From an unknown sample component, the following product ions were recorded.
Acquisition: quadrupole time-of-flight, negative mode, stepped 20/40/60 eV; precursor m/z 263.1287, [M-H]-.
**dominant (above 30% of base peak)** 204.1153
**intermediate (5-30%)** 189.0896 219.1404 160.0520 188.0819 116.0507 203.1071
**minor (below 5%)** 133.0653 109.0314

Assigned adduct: [M-H]-. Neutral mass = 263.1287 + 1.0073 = 264.1360 Da.
Formula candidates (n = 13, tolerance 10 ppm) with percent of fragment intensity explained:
C15H20O4 -0.7 ppm, 94%
C9H21N4O3P +3.2 ppm, 84%
C8H17FN6O3 +5.1 ppm, 89%
C11H16N6O2 +9.5 ppm, 90%
m/z 219.1404 unexplained by C11H16N6O2; explained by C15H20O4 as C14H19O2-.
Highest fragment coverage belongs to C15H20O4, which deviates by -0.7 ppm and has RDBE 6.
Peak-by-peak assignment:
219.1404 C14H19O2-, loss of carbon dioxide (CO2)
204.1153 C13H16O2-, loss of C2H3O2
203.1071 C13H15O2-, loss of C2H4O2
189.0896 C12H13O2-, loss of C3H6O2
188.0819 C12H12O2-, loss of C3H7O2
160.0520 C10H8O2-, loss of C5H11O2
133.0653 C9H9O-, loss of C6H10O3
Assign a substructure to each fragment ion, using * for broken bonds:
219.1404 *C1(c2ccc(OC)c(OC)c2)CCCCC1
Identified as 1-(3,4-dimethoxyphenyl)cyclohexane-1-carboxylic acid (C15H20O4); SMILES: c1c(C2(C(=O)O)CCCCC2)ccc(OC)c1OC
